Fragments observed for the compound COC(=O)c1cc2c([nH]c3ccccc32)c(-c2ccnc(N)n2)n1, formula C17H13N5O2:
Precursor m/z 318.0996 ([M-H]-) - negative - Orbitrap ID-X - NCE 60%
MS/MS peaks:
strong (>30%): 67.0296
medium (5-30%): 191.0479 250.0613 291.0883 [C16H11N4O2-]
weak (<5%): 41.0140 73.0653
